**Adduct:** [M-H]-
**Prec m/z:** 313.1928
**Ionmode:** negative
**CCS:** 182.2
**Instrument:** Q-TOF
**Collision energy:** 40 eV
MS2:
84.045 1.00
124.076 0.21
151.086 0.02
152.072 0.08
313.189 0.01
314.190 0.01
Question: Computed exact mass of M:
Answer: 314.1994
Question: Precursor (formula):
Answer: C19H25N2O2-
Question: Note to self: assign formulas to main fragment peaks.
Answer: 152.072 C8H10NO2-, 124.076 C7H10NO-, 84.045 C4H6NO-
Question: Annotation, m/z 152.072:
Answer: C8H10NO2-
Question: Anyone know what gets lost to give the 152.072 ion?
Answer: C11H15N
Question: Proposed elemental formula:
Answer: C19H26N2O2
Question: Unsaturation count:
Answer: 8
Question: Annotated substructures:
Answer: amide; benzene ring
Question: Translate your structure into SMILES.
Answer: O=C(CCCNC(=O)C1CC1)NC(c1ccccc1)C1CCC1
